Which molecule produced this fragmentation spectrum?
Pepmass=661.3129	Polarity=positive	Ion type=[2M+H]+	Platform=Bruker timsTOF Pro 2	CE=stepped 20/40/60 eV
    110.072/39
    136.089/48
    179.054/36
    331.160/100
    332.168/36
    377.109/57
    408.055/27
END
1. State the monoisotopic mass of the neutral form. 330.1514
2. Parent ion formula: C34H45N8O2S2+
3. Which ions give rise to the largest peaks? 331.160 C17H23N4OS+, 179.054 C10H11OS+, 136.089 C7H10N3+, 110.072 C5H8N3+
4. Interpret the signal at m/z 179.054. C10H11OS+
5. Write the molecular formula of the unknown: C17H22N4OS
6. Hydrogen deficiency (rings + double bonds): 9
7. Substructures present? amide; thiophene
8. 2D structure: CC1CCc2c(C(=O)NC(C)c3nnc4n3CCC4)csc2C1
